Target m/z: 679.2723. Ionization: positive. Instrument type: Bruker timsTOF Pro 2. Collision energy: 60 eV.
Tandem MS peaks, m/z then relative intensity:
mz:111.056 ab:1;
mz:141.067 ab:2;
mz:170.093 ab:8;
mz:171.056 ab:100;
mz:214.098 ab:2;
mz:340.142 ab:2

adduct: [2M+H]+
formula: C17H17N5O3
smiles: Cc1nnc(C2CN(C(=O)c3c[nH]nc3-c3ccccc3)CCO2)o1
